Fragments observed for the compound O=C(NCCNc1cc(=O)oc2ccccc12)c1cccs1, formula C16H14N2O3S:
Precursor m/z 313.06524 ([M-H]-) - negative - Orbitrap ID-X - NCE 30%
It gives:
- >30%: 41.99803 [CNO-]	160.03995 [C9H6NO2-]	229.06178 [C12H9N2O3-]	313.06604 [C16H13N2O3S-]
- 5-30%: 82.99551 [C4H3S-]
